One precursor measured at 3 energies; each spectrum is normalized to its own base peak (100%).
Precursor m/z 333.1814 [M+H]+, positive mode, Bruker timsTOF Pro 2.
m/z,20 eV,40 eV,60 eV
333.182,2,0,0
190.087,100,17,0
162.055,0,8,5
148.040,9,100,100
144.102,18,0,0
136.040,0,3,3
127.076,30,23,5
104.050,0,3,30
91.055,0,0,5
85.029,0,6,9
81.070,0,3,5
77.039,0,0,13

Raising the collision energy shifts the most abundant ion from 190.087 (C11H12NO2+) to 148.040 (C8H6NO2+).
Q: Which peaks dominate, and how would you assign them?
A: 190.087 C11H12NO2+, 148.040 C8H6NO2+, 144.102 C7H14NO2+, 127.076 C7H11O2+, 104.050 C7H6N+, 77.039 C6H5+
Q: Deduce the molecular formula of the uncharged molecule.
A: C18H24N2O4
Q: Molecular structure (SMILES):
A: CC(C)C(NC(=O)CCC1CCCO1)c1ccc2[nH]c(=O)oc2c1
Q: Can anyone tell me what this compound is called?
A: N-[2-methyl-1-(2-oxo-2,3-dihydro-1,3-benzoxazol-6-yl)propyl]-3-(oxolan-2-yl)propanamide
